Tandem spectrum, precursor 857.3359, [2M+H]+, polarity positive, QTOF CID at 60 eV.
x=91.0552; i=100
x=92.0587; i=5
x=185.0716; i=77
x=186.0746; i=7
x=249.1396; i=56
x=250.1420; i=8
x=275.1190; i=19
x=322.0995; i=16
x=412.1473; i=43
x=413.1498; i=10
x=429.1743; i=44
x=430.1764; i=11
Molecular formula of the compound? C25H21FN4O2. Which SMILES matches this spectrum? Cc1ccc(-c2nn(Cc3ccccc3)cc2C(=O)Nc2ccc(F)c(C(N)=O)c2)cc1.
